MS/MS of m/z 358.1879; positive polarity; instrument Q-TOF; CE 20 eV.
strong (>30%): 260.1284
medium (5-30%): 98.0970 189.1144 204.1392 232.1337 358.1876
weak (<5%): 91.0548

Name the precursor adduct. [M+H]+
Q: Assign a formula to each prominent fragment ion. 260.1284 C15H18NO3+; 232.1337 C14H18NO2+; 204.1392 C13H18NO+; 98.0970 C6H12N+; 91.0548 C7H7+
Motif-indicating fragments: 91.0548 = benzyl/tropylium
Which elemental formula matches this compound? C18H23N5O3
What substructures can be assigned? amide, lactam, benzene ring
Tentative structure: Cn1cnnc1NC(=O)CN1CCCCC(OCc2ccccc2)C1=O
